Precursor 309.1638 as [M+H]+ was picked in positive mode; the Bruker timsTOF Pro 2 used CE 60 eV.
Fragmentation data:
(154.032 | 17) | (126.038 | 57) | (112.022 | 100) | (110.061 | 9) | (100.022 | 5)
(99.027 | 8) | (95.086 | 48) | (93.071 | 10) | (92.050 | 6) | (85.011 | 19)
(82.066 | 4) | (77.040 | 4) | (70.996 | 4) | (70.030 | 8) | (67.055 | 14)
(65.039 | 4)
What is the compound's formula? C16H24N2O2S. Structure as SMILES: Cc1ncsc1CCC(=O)N1CCOC2(CCCCC2)C1.
